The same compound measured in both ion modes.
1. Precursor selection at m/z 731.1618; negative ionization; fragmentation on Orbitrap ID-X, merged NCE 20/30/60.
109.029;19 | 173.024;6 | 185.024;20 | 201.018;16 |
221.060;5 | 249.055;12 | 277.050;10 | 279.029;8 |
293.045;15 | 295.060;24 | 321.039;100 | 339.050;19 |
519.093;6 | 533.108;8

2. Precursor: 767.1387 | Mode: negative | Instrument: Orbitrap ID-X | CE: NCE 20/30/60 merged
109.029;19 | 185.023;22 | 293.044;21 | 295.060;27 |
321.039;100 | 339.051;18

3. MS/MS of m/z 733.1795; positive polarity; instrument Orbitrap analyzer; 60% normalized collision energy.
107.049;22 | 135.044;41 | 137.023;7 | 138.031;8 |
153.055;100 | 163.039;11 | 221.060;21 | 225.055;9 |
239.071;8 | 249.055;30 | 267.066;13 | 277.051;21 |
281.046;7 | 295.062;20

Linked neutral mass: 732.1691 from 731.1618 as [M-H]-; 732.1693 from 767.1387 as [M+Cl]-; 732.1722 from 733.1795 as [M+H]+
formula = C37H32O16
fragments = from the [M-H]- precursor, 339.050 C18H11O7-, 321.039 C18H9O6-, 295.060 C17H11O5-, 185.024 C11H5O3-, 109.029 C6H5O2-
class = Phenylpropanoids and polyketides / 2-arylbenzofuran flavonoids
smiles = c1(C=CC(=O)OC(Cc2ccc(O)c(O)c2)C(=O)OC)ccc(O)c2c1C(C(=O)OC(Cc1ccc(O)c(O)c1)C(=O)O)C(c1ccc(O)c(O)c1)O2
name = 9'-Methyl lithospermate B
